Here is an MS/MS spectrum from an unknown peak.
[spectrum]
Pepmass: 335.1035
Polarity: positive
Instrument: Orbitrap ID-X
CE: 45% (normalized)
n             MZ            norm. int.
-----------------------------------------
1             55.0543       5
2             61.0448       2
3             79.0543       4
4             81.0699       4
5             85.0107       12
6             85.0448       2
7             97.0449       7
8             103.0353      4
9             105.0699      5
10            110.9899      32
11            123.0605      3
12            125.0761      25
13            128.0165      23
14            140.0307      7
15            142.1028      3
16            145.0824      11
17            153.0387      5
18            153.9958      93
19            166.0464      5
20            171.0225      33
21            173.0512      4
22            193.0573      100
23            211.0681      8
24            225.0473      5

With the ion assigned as [M+H]+, the free molecule has mass 335.1035 - 1.0073 = 334.0962.
Searched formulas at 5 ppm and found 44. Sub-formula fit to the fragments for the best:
C14H17F3N2O2S -0.2 ppm, 99%
C9H15FN8O3S -2.9 ppm, 63%
C17H16F2N2OS +3.2 ppm, 67%
C9H12F6N6O -4.4 ppm, 71%
C7H14F4N8OS +4.4 ppm, 63%
Checked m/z 110.9899 again - fits C5H3OS+ under C14H17F3N2O2S, nothing fits under C9H12F6N6O.
Since C14H17F3N2O2S explains more fragment intensity than any rival, it was chosen (-0.2 ppm, RDBE 6).
Assign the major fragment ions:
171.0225 C6H7N2O2S+, loss of C8H11F3
153.9958 C6H4NO2S+, loss of C8H14F3N
128.0165 C5H6NOS+, loss of C9H12F3NO
125.0761 C8H10F+, loss of C6H8F2N2O2S
110.9899 C5H3OS+, loss of C9H15F3N2O
The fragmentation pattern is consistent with NC(=O)c1ccc(C(=O)NCC2CCC(C(F)(F)F)CC2)s1, formula C14H17F3N2O2S.
